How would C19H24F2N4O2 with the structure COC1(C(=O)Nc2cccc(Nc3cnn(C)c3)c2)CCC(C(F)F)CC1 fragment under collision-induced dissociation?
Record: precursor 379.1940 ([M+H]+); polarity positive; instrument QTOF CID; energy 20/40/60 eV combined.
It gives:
big peaks (over 30%): 163.0936 [C8H13F2O+] 172.0874 [C10H10N3+] 347.1685 [C18H21F2N4O+] 379.1944 [C19H25F2N4O2+]
mid-size peaks (5 to 30%): 111.0609 [C7H8F+] 131.0643 145.0764 [C9H9N2+] 155.0610 159.0608 160.0873 [C9H10N3+] 189.1135 [C10H13N4+] 215.0932 [C11H11N4O+] 319.1723 [C17H21F2N4+]
CCS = 188.6
